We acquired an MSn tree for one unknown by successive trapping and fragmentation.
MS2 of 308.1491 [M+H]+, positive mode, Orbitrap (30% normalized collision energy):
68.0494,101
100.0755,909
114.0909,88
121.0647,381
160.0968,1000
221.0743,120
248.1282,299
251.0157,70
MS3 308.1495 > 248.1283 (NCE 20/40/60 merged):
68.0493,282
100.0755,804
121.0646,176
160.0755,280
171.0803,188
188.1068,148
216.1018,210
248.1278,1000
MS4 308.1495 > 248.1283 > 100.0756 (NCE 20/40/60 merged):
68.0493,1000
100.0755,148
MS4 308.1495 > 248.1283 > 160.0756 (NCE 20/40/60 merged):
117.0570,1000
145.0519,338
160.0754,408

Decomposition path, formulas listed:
C16H22NO5+ -(C2H4O2)-> C14H18NO3+ -(C9H8O2)-> C5H10NO+
C16H22NO5+ -(C2H4O2)-> C14H18NO3+ -(C4H8O2)-> C10H10NO+
formula	C16H21NO5
smiles	COC(=O)C1CC(OC)CN1C(=O)Cc1cccc(OC)c1
